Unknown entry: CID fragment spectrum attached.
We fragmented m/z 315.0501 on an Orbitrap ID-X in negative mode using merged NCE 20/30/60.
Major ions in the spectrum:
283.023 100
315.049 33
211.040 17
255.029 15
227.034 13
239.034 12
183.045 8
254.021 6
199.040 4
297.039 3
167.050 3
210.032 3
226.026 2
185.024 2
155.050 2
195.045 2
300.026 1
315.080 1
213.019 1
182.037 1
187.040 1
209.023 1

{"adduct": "[M-H]-", "formula": "C16H12O7", "name": "1,3,6,8-tetrahydroxy-2-(methoxymethyl)anthracene-9,10-dione", "smiles": "c12cc(O)c(COC)c(O)c1C(=O)c1c(O)cc(O)cc1C2=O"}
